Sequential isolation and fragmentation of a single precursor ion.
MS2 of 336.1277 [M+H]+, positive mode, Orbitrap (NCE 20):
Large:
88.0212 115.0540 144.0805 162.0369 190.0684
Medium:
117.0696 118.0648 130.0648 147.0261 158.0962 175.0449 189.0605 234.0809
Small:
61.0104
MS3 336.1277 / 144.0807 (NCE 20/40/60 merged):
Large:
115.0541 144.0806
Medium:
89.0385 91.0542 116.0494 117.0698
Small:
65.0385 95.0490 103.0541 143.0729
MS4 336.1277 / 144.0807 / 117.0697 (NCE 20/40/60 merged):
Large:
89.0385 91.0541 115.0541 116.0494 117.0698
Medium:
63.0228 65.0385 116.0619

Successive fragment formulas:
C18H18N5S+, minus C8H8N4S gives C10H10N+, minus CHN gives C9H9+
- Predicted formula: C18H17N5S
- Output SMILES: C(#Cc1ccccc1)CNCCSc1nnnn1-c1ccccc1
